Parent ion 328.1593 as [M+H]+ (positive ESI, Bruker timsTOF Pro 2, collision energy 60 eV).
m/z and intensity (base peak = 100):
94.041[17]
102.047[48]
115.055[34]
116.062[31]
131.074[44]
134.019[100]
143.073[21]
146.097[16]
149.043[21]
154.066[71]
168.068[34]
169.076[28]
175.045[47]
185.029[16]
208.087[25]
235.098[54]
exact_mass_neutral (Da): 327.1518
Precursor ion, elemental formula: C17H22N5S+
Fragment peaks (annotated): 235.098 C14H11N4+; 175.045 C10H9NS+; 134.019 C8H6S+
Give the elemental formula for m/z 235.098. C14H11N4+
Assign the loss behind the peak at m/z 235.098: C3H11NS
Assigned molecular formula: C17H21N5S
Q: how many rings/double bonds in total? 10
Please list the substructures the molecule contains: tertiary amine; aniline nitrogen; thioether; benzene ring; pyrazole; pyrimidine
Write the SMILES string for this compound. CSc1ccc(C(CNc2ccnc3ccnn23)N(C)C)cc1
Name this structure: N-[2-(dimethylamino)-2-[4-(methylsulfanyl)phenyl]ethyl]pyrazolo[1,5-a]pyrimidin-7-amine
